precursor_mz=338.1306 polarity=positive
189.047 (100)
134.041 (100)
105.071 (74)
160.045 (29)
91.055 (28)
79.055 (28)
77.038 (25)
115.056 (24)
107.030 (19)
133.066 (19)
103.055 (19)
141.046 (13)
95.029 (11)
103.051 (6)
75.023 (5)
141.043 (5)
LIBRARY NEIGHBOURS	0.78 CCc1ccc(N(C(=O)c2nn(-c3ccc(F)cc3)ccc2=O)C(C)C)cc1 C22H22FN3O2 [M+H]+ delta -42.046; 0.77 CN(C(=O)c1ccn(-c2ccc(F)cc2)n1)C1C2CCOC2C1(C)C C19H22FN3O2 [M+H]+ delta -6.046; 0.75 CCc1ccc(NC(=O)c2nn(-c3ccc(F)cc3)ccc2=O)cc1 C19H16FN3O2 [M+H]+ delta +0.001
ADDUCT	[M+H]+
CANDIDATE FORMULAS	C19H16FN3O2 (+2.0 ppm), C9H17F2N9OS (-3.4 ppm), C14H16F5N3O (+5.8 ppm); 62 CHNOPSFCl formulas within 10 ppm
FORMULA	C19H16FN3O2
PRECURSOR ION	C19H17FN3O2+
SMILES	O=C(NC1c2ccccc2CC1O)c1ccn(-c2ccc(F)cc2)n1
INSTRUMENT	Bruker timsTOF Pro 2
COLLISION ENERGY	60 eV
CCS	181.2
